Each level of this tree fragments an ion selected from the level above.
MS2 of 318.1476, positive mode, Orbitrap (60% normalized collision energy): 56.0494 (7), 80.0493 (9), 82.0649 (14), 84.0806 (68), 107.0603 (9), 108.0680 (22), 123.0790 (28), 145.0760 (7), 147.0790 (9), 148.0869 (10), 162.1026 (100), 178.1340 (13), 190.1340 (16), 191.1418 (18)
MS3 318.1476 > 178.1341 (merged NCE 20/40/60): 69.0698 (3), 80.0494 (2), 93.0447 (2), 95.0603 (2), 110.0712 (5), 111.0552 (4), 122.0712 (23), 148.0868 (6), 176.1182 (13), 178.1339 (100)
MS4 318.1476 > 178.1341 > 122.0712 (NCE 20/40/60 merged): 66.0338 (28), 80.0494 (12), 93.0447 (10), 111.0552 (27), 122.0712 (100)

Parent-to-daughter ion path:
C16H21ClN5+ -(C6H5ClN2)-> C10H16N3+ -(C4H8)-> C6H8N3+
How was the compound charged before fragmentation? [M+H]+. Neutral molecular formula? C16H20ClN5. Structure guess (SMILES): Cc1cc(CNc2ccc(Cl)cn2)nc(N2CCCCC2)n1.
